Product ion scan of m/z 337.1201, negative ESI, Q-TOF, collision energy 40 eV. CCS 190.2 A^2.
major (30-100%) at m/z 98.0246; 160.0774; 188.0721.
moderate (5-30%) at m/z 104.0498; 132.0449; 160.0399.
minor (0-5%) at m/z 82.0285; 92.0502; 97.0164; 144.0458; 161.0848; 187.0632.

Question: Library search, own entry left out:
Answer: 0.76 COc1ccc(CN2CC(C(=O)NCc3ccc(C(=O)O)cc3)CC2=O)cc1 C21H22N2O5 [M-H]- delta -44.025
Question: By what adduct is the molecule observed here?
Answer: [M-H]-
Question: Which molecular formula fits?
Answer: C19H18N2O4
Question: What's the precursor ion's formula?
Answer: C19H17N2O4-
Question: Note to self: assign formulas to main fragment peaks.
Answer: 188.0721 C11H10NO2-, 160.0774 C10H10NO-, 98.0246 C4H4NO2-
Question: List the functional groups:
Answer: carboxylic acid, amide, lactam, benzene ring
Question: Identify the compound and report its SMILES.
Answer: O=C(O)c1ccc(CNC(=O)C2CC(=O)N(c3ccccc3)C2)cc1
